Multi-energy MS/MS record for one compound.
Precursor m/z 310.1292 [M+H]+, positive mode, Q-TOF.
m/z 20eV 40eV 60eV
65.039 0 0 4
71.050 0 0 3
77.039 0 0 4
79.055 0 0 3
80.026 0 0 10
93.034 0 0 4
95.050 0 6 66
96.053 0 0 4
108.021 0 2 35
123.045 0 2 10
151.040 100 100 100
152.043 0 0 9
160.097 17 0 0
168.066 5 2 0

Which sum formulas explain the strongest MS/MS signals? 160.097 C7H14NO3+; 151.040 C8H7O3+; 123.045 C7H7O2+; 108.021 C6H4O2+; 95.050 C6H7O+. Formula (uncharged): C15H19NO6. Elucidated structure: C1(CC(=O)O)(NC(=O)c2ccc(OC)cc2O)CCOCC1.
